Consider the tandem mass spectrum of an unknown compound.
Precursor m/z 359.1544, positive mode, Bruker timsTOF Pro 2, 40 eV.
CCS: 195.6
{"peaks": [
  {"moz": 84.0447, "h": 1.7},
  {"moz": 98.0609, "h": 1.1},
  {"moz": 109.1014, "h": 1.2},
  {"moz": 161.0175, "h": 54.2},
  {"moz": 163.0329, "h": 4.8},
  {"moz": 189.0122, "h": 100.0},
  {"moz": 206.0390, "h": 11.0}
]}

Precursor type [M+H]+; M(neutral) = 359.1544 - 1.0073 = 358.1471 Da.
Got 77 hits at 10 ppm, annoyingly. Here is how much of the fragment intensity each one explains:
C12H21F3N4O5 +2.0 ppm, 100%
C18H22N4O2S +2.2 ppm, 100%
C13H23ClN8S +4.6 ppm, 100%
C15H20F2N4O4 +5.2 ppm, 100%
Tie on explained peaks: C18H22N4O2S vs C12H21F3N4O5. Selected C18H22N4O2S at +2.2 ppm, RDBE 10.
Fragment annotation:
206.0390 C9H8N3OS+, loss of C9H15NO
189.0122 C9H5N2OS+, loss of C9H18N2O
163.0329 C8H7N2S+, loss of C10H16N2O2
161.0175 C8H5N2S+, loss of C10H18N2O2
Fragment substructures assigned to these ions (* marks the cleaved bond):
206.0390 *NC(=O)c1cnc(-c2ccccn2)s1
189.0122 *C(=O)c1cnc(-c2ccccn2)s1
163.0329 *c1cnc(-c2ccccn2)s1
161.0175 *c1cnc(-c2ccccn2)s1
Best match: N-[(2S,3R)-2-tert-butyl-6-oxopiperidin-3-yl]-2-(pyridin-2-yl)-1,3-thiazole-5-carboxamide (C18H22N4O2S), SMILES CC(C)(C)C1NC(=O)CCC1NC(=O)c1cnc(-c2ccccn2)s1
